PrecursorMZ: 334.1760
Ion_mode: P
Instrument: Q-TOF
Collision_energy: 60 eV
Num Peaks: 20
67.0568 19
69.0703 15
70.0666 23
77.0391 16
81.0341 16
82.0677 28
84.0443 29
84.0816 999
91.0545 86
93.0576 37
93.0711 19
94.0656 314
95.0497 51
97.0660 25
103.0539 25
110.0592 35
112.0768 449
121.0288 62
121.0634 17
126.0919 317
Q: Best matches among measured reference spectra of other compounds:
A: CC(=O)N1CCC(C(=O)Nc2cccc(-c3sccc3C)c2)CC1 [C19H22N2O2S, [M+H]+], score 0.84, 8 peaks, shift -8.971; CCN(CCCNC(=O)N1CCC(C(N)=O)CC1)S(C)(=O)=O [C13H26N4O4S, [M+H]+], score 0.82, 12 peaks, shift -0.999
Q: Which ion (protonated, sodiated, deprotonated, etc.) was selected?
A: [M+H]+
Q: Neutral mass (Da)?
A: 333.1689
Q: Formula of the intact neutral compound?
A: C17H23N3O4
Q: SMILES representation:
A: CNC(=O)C1CCN(C(=O)NCC2COc3ccccc3O2)CC1
